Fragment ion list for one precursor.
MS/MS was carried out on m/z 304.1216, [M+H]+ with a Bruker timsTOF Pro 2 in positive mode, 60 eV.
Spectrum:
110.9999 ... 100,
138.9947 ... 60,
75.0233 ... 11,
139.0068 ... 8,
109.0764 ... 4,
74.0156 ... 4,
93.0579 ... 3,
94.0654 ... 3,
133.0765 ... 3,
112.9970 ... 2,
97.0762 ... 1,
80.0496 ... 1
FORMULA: C16H18ClN3O
GROUPS: amide, benzene ring, pyrrolidine, pyrazole, aryl chloride
SMILES: Cc1n[nH]c(C)c1C1CCCN1C(=O)c1ccccc1Cl
